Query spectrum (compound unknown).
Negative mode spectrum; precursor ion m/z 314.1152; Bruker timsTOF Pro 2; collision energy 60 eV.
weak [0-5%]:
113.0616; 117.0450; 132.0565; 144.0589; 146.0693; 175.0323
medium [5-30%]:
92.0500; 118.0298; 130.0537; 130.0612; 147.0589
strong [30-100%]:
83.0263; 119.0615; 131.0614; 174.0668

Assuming [M-H]-, what neutral mass results? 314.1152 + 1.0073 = 315.1225 Da.
Considering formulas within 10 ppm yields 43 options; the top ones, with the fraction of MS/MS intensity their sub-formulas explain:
C9H17N9O2S -0.4 ppm, 100%
C16H17N3O4 +1.8 ppm, 98%
C13H18FN3O5 -1.8 ppm, 100%
C11H18ClN7O2 +4.5 ppm, 100%
C10H18N7O3P +5.1 ppm, 100%
Tie-break: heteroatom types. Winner C16H17N3O4 (+1.8 ppm, RDBE 10); runner-up C9H17N9O2S needs more element kinds.
Identify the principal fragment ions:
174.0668 C9H8N3O-, loss of C7H8O3
131.0614 C8H7N2-, loss of C8H9NO4
130.0537 C8H6N2-, loss of C8H10NO4
118.0298 C7H4NO-, loss of C9H12N2O3
92.0500 C6H6N-, loss of C10H10N2O4
83.0263 C3H3N2O-, loss of C13H13NO3
Fragment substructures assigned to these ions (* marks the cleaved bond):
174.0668 *Nc1cccc(-n2cc[nH]c2=O)c1
118.0298 *C(=O)Nc1cccc(*)c1
92.0500 *Nc1cccc(*)c1
83.0263 *n1cc[nH]c1=O
All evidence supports C16H17N3O4 with the connectivity c1c(NC(=O)C2(C(=O)O)CC2(C)C)cccc1-n1cc[nH]c1=O.
